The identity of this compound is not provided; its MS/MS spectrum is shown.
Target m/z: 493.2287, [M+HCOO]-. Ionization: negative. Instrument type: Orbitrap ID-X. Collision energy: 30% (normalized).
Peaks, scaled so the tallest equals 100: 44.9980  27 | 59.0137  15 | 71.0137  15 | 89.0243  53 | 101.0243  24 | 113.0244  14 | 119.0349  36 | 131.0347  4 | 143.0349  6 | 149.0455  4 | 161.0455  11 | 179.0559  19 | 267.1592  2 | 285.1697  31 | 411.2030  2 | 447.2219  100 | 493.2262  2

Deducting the [M+HCOO]- adduct from the precursor gives 493.2287 - 44.9982 = 448.2305 Da.
Even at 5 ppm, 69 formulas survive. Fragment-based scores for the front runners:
C21H36O10 -0.8 ppm, 99%
C16H33N8O5P -1.5 ppm, 100%
C20H31F3N4O4 +1.7 ppm, 100%
C22H37FO6S +2.3 ppm, 100%
Rather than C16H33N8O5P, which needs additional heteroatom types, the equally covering C21H36O10 is selected (-0.8 ppm, RDBE 4).
Proposed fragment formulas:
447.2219 C21H35O10-, loss of formic acid from the adduct (CH2O2)
285.1697 C15H25O5-, loss of C7H12O7
179.0559 C6H11O6-, loss of C16H26O6
119.0349 C4H7O4-, loss of C18H30O8
101.0243 C4H5O3-, loss of C18H32O9
89.0243 C3H5O3-, loss of C19H32O9
71.0137 C3H3O2-, loss of C19H34O10
59.0137 C2H3O2-, loss of C20H34O10; acetate or sugar cross-ring ion
44.9980 CHO2-, loss of C21H36O10
Output: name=Atractyloside A; formula=C21H36O10; smiles=CC(C)(OC1OC(CO)C(O)C(O)C1O)C1CCC(O)(CO)C2CC(=O)C(C)(O)C2C1
Mirror-image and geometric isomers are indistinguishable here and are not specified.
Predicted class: Terpene glycosides
Family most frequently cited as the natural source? Asteraceae
